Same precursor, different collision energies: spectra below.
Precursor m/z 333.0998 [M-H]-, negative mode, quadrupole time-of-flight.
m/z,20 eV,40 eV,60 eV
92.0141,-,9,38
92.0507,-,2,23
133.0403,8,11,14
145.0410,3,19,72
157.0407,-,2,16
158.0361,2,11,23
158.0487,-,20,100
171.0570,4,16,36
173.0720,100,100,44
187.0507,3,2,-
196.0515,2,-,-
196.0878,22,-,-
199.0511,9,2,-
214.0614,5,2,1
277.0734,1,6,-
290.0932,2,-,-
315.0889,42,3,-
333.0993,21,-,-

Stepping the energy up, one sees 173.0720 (C10H9N2O-) lose its lead to 158.0487 (C9H6N2O-).
Question: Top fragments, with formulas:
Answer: 315.0889 C18H11N4O2-, 173.0720 C10H9N2O-, 171.0570 C10H7N2O-, 158.0487 C9H6N2O-, 158.0361 C8H4N3O-, 157.0407 C9H5N2O-, 145.0410 C8H5N2O-, 133.0403 C7H5N2O-
Question: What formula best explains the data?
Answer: C18H14N4O3
Question: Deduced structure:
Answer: C#CCNC(=O)c1ccccc1NC(=O)c1cc(-c2ccco2)[nH]n1
